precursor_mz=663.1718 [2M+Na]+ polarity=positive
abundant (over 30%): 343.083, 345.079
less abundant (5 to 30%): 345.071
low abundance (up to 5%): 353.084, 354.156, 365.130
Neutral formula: C16H17ClN2O3. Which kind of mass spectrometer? Bruker timsTOF Pro 2. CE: 20 eV. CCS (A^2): 253.1.
